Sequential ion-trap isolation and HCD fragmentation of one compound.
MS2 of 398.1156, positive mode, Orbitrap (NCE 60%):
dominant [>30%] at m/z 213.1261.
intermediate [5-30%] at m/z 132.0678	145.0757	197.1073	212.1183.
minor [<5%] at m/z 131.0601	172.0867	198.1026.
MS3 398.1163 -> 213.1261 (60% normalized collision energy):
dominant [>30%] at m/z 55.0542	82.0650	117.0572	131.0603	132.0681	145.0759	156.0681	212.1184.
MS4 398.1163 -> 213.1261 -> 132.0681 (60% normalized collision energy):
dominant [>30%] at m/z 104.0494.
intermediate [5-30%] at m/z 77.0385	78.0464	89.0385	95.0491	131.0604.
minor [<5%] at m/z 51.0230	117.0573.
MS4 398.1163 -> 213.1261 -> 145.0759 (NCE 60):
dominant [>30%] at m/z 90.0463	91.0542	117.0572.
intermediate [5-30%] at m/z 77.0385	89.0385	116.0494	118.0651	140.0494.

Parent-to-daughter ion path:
C20H20N3O4S+ -(C7H5O4S)-> C13H15N3+
ADDUCT: [M+H]+
FORMULA: C20H19N3O4S
SMILES: n12cc(-c3ccccc3NS(=O)(=O)c3ccc4c(c3)OCO4)nc1CCCC2
